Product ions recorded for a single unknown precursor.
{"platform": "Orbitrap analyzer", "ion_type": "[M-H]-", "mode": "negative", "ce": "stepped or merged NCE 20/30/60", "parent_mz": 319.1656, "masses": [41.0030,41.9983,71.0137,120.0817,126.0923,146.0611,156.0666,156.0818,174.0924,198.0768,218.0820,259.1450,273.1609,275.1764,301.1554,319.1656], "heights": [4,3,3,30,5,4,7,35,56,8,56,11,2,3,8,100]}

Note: [M-H]- assumed; M = 319.1656 + 1.0073 = 320.1729 Da.
Filtering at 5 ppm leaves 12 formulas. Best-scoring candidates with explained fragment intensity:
C15H26F2N2OS -1.6 ppm, 52%
C17H24N2O4 -2.3 ppm, 100%
C10H21FN8O3 +2.5 ppm, 90%
Fragment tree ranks C17H24N2O4 first (-2.3 ppm, RDBE 7).
Peak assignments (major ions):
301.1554 C17H21N2O3-, loss of water (H2O)
259.1450 C15H19N2O2-, loss of C2H4O2
218.0820 C12H12NO3-, loss of C5H11NO
198.0768 C9H12NO4-, loss of C8H11N
174.0924 C11H12NO-, loss of C6H11NO3
156.0818 C11H10N-, loss of C6H13NO4
156.0666 C7H10NO3-, loss of C10H13NO
126.0923 C7H12NO-, loss of C10H11NO3
120.0817 C8H10N-, loss of C9H13NO4
Substructures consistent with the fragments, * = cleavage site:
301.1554 *C(=O)C(CC(=O)Nc1ccccc1CC)NCC1CCCO1
259.1450 *Cc1ccccc1NC(=O)CC(*)NCC1CCCO1
218.0820 *C(CC(=O)Nc1ccccc1CC)C(=O)O
198.0768 *C(=O)CC(NCC1CCCO1)C(=O)O
Annotation: CCc1ccccc1NC(=O)CC(NCC1CCCO1)C(=O)O, C17H24N2O4
